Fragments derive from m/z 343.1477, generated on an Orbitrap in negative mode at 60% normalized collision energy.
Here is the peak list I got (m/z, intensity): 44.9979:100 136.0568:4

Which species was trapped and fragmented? [M+HCOO]-. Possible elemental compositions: C15H20F2N2O2 (+0.7 ppm), C10H26N4O2S2 (-0.7 ppm), C17H24ClFO (-1.6 ppm), C18H19FN2O (+4.5 ppm); 14 CHNOPSFCl formulas within 5 ppm. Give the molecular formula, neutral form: C15H20F2N2O2. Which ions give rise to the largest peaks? 136.0568 C8H7FN-. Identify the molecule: 1-{[4-(difluoromethyl)phenyl]methyl}-3-(2,2-dimethyloxolan-3-yl)urea. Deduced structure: CC1(C)OCCC1NC(=O)NCc1ccc(C(F)F)cc1.
